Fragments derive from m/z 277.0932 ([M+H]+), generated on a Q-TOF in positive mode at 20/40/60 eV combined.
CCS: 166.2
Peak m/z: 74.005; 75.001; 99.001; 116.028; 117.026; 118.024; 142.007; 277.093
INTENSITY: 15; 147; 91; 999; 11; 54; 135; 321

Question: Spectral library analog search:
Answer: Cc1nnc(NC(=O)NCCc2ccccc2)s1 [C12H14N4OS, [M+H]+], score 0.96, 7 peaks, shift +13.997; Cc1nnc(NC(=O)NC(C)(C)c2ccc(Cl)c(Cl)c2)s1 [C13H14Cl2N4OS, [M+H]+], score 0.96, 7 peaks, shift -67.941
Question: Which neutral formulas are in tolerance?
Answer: C10H14F2N4OS (+1.0 ppm), C12H20O3S2 (+1.9 ppm), C9H16ClF3N2O2 (+2.5 ppm), C11H16O8 (+5.1 ppm), C7H18FN2O6P (-9.9 ppm); 31 CHNOPSFCl formulas within 10 ppm
Question: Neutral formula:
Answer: C10H14F2N4OS
Question: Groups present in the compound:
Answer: urea
Question: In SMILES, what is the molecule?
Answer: Cc1nnc(NC(=O)NCCC2CC(F)(F)C2)s1
